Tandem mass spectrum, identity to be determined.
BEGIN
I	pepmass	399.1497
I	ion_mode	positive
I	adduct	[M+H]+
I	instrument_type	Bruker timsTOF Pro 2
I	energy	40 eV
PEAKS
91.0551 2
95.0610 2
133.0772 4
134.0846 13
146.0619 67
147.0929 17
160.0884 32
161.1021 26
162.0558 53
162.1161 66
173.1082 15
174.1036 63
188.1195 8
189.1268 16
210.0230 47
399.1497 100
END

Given [M+H]+, one obtains M = 399.1497 - 1.0073 = 398.1424 Da.
Elemental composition C20H22N4O3S (+2.9 ppm, RDBE 12), picked from 146 formulas within 10 ppm.
Product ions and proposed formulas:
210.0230 C9H8NO3S+, loss of C11H15N3
188.1195 C11H14N3+, loss of C9H9NO3S
174.1036 C10H12N3+, loss of C10H11NO3S
173.1082 C11H13N2+, loss of C9H10N2O3S
162.1161 C10H14N2+, loss of C10H9N2O3S
160.0884 C9H10N3+, loss of C11H13NO3S
147.0929 C9H11N2+, loss of C11H12N2O3S
146.0619 C6H12NOS+, loss of C14H11N3O2
134.0846 C8H10N2+, loss of C12H13N2O3S
Give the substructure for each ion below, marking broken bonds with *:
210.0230 *S(=O)(=O)c1ccc2c(c1)CC(=O)N2C
188.1195 *N1C2C=C(c3ccnn3C)CC1CC2
174.1036 *N1C2C=C(c3ccnn3*)CC1CC2
173.1082 *C1C=C(c2ccnn2C)CC(*)CC1
Result: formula C20H22N4O3S, SMILES CN1C(=O)Cc2cc(S(=O)(=O)N3C4C=C(c5ccnn5C)CC3CC4)ccc21
